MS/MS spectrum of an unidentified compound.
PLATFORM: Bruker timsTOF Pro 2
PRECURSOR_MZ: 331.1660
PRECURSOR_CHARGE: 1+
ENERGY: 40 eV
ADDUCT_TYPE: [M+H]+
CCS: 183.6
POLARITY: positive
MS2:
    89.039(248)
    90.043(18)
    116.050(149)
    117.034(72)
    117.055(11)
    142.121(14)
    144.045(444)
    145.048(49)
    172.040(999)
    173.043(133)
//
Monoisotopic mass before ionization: 330.1580
Molecular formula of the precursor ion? C18H23N2O4+
What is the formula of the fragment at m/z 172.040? C10H6NO2+
Precursor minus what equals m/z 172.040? C8H17NO2
Neutral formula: C18H22N2O4
In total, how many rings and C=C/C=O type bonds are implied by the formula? 9
Deduced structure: O=C(O)CC(CNC(=O)c1cccc(-c2cnco2)c1)CC(C)C
State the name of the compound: (3S)-5-methyl-3-({[3-(1,3-oxazol-5-yl)phenyl]formamido}methyl)hexanoic acid
